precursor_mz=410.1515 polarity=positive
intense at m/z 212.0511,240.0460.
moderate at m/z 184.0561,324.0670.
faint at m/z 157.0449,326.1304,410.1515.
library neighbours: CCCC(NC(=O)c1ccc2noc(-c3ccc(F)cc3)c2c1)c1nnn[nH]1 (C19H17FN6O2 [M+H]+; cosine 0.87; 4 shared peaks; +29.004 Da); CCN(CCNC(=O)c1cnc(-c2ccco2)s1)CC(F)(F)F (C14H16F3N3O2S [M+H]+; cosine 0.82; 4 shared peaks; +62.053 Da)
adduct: [M+H]+
candidate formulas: C22H20FN3O4 (+1.1 ppm), C18H25ClN5O2P (+1.9 ppm), C17H30Cl2N3O2P (-2.6 ppm), C25H19N3O3 (+3.9 ppm), C22H23N3O3S (-4.4 ppm); 76 CHNOPSFCl formulas within 5 ppm
formula: C22H20FN3O4
precursor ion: C22H21FN3O4+
smiles: C1(O)(C(=O)N2CCN(C(=O)c3ccc(-c4nc5ccc(F)cc5o4)cc3)CC2)CC1
instrument: Orbitrap ID-X
collision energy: merged NCE 20/30/60
